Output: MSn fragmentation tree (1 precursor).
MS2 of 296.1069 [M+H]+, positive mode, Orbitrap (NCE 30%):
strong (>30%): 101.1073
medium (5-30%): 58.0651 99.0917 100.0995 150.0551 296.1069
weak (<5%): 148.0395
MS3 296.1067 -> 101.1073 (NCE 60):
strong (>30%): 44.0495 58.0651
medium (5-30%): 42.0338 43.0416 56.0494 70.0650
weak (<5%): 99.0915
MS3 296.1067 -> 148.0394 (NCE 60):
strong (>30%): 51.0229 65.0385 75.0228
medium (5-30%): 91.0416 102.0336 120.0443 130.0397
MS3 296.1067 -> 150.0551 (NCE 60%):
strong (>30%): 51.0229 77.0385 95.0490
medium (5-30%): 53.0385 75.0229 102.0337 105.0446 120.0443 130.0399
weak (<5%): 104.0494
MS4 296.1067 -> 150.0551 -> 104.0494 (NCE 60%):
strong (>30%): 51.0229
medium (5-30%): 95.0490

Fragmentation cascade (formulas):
C13H18N3O3S+ -(C8H5NO3S)-> C5H13N2+
Formula	C13H17N3O3S
Smiles	CN1CCN(S(=O)(=O)Cc2noc3ccccc23)CC1
